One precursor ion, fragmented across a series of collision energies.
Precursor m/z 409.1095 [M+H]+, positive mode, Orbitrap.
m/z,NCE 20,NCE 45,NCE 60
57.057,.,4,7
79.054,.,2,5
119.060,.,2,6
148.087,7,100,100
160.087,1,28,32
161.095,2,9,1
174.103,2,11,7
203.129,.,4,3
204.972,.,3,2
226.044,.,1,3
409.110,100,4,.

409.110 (C18H22ClN4O3S+) rules the low-energy spectrum, and 148.087 (C8H10N3+) rules the high-energy one.
Formula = C18H21ClN4O3S
Smiles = COc1ccc(S(=O)(=O)N(C)C2CN(c3ccc(C4CC4)nn3)C2)cc1Cl
